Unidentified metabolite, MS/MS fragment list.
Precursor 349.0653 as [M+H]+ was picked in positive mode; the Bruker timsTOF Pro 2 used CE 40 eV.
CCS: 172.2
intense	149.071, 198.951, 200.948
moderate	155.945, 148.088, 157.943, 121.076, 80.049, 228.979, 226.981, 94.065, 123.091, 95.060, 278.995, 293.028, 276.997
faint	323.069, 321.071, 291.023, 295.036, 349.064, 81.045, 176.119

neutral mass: 348.0586
precursor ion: C15H18BrN4O+
fragments: 198.951 C6H4BrN2O+, 155.945 C5H3BrN+, 149.071 C8H9N2O+
formula: C15H17BrN4O
rdbe: 9
groups: amide; pyridine; pyrazole; aryl bromide
name: N-(5-bromopyridin-2-yl)-3-cyclopropyl-N-ethyl-1-methyl-1H-pyrazole-5-carboxamide
smiles: CCN(C(=O)c1cc(C2CC2)nn1C)c1ccc(Br)cn1
